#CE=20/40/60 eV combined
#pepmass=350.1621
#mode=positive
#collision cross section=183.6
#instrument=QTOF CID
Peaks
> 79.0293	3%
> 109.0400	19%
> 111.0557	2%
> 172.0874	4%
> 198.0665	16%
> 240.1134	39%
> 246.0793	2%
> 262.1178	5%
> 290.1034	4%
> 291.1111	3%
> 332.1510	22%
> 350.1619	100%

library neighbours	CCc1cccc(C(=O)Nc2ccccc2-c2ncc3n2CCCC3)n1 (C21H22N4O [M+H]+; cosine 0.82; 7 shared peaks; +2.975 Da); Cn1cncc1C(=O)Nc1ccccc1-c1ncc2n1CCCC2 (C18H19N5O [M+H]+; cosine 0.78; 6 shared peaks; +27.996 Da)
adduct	[M+H]+
neutral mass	349.1539
candidate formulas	C17H24N3O3P (-2.0 ppm), C19H19N5O2 (+2.7 ppm), C11H20F5N5O2 (+3.2 ppm), C12H26ClF2N3O4 (-9.1 ppm), C11H26F3N5S2 (-9.6 ppm); 53 CHNOPSFCl formulas within 10 ppm
formula	C19H19N5O2
precursor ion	C19H20N5O2+
fragments	332.1510 C19H18N5O+, 290.1034 C16H12N5O+, 240.1134 C14H14N3O+, 198.0665 C11H8N3O+, 172.0874 C10H10N3+, 109.0400 C5H5N2O+
smiles	COc1cncc(C(=O)Nc2ccccc2-c2ncc3n2CCCC3)n1
name	N-(2-{5H,6H,7H,8H-imidazo[1,5-a]pyridin-3-yl}phenyl)-6-methoxypyrazine-2-carboxamide
